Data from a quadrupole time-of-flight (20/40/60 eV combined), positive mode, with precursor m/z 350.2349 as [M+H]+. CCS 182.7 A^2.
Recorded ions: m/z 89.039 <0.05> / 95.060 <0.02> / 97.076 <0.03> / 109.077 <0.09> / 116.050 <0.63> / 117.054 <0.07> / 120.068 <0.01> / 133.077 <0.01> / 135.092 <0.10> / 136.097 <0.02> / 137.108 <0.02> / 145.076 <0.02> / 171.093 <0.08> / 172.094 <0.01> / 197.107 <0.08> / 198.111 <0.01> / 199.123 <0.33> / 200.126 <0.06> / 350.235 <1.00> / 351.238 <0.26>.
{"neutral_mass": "349.2266", "precursor_ion": "C21H28N5+", "fragments": "199.123 C13H15N2+; 135.092 C8H11N2+; 116.050 C8H6N+", "formula": "C21H27N5", "rdbe": "11", "groups": "secondary amine; tertiary amine; nitrile; benzene ring; piperidine; imidazole", "smiles": "Cc1cn2c(n1)CCC(NC1CCN(Cc3ccc(C#N)cc3)CC1)C2"}
